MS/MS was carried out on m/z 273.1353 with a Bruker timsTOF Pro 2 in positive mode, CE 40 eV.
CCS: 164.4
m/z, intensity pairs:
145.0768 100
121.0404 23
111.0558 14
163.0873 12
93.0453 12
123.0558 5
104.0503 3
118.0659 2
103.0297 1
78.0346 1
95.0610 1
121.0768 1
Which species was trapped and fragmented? [M+H]+. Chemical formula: C14H16N4O2. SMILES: CC(C)Nc1ncccc1C(=O)Nc1ncccc1O.
